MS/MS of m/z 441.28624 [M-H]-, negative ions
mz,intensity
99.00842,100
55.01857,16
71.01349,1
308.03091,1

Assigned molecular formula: C24H42O7. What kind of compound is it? Diterpenoids. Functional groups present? carboxylic acid; ester; alcohol. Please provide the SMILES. CC(CCOC(=O)CCC(=O)O)CCC1(C)C(C)CCC2(C)C1CC(O)C(O)C2(C)O. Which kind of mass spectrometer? Orbitrap ID-X. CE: NCE 60.
